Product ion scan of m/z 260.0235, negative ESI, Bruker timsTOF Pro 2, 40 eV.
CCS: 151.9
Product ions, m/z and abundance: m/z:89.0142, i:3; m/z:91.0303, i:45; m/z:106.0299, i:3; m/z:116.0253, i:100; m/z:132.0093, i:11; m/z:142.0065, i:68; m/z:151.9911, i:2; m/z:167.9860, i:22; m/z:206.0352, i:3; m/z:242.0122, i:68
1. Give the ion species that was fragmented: [M-H]-
2. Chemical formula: C12H8ClN3O2
3. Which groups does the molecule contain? amide, phenol, nitrile, benzene ring, aryl chloride
4. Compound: N-(4-chloro-2-hydroxyphenyl)-4-cyano-1H-pyrrole-2-carboxamide
5. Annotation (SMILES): N#Cc1c[nH]c(C(=O)Nc2ccc(Cl)cc2O)c1
